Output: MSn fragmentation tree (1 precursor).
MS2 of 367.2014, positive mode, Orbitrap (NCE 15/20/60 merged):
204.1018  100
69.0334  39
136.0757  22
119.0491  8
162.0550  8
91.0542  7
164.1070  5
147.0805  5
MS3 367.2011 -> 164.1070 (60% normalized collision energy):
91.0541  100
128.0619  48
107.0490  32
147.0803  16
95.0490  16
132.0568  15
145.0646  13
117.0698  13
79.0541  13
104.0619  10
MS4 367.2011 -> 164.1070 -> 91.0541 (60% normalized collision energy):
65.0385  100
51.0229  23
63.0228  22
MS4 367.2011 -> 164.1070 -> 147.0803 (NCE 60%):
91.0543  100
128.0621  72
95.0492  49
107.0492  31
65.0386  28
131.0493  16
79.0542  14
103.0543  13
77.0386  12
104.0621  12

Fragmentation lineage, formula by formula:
C22H27N2O3+ -(C12H13NO2)-> C10H14NO+ -(C3H7NO)-> C7H7+
C22H27N2O3+ -(C12H13NO2)-> C10H14NO+ -(H3N)-> C10H11O+
Adduct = [M+H]+
Formula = C22H26N2O3
Smiles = CCC1Oc2cc(C(C)NCCc3ccc4c(c3)CCO4)ccc2NC1=O
